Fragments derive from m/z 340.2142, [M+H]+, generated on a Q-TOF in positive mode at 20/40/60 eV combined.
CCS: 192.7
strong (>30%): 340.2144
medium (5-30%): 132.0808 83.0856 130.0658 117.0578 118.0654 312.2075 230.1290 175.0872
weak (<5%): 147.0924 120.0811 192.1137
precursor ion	C19H26N5O+
formula	C19H25N5O
rdbe	10
smiles	n1nc(C(=O)N2CCCC2c2cccnc2)c(C)n1CC1CCCC1
